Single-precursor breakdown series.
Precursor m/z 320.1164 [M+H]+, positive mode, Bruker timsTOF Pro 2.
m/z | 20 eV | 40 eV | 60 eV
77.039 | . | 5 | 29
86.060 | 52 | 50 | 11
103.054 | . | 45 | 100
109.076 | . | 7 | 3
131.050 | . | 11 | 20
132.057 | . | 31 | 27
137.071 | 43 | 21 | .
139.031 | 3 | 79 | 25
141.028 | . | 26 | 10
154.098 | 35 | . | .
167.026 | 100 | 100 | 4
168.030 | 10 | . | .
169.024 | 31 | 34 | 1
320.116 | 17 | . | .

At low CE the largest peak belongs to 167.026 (C9H8ClO+); by high CE, 103.054 (C8H7+) is largest.
Main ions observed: 167.026 C9H8ClO+, 154.098 C7H12N3O+, 139.031 C8H8Cl+, 137.071 C7H9N2O+, 131.050 C9H7O+, 103.054 C8H7+, 86.060 C4H8NO+, 77.039 C6H5+
Which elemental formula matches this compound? C16H18ClN3O2
Canonical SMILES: O=C(CCCn1cccn1)NC1CCOc2c(Cl)cccc21
